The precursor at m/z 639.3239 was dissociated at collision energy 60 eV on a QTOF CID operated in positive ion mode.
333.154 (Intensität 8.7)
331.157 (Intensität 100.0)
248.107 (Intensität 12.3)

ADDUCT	[2M+Na]+
FORMULA	C15H24N4OS
SMILES	Cn1cnnc1SCC(=O)N1CC2(C)CC1CC(C)(C)C2
